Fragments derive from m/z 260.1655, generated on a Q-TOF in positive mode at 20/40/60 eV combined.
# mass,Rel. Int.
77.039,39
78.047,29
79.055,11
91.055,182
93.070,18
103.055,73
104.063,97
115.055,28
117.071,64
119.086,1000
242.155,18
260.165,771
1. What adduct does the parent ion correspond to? [M+H]+
2. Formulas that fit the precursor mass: C13H22FNO3 (-0.6 ppm), C16H21NO2 (+3.8 ppm), C11H21F4NO (+8.9 ppm), C13H25NO2S (-9.2 ppm); 8 CHNOPSFCl formulas within 10 ppm
3. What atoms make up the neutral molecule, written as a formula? C16H21NO2
4. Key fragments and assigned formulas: 119.086 C9H11+; 104.063 C8H8+; 91.055 C7H7+
5. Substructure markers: 91.055 = benzyl/tropylium, 77.039 = phenyl
6. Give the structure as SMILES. CCc1cccc(CN2C3CCC2C(C(=O)O)C3)c1
